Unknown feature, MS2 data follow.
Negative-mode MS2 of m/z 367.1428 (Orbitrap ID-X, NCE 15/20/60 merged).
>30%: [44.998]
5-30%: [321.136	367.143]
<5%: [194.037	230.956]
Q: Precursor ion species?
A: [M+HCOO]-
Q: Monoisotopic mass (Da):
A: 322.1448
Q: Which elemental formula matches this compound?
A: C17H23ClN2O2
Q: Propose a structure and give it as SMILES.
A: CCC(NC(=O)N1C2CCC1C(CO)C2)c1ccc(Cl)cc1
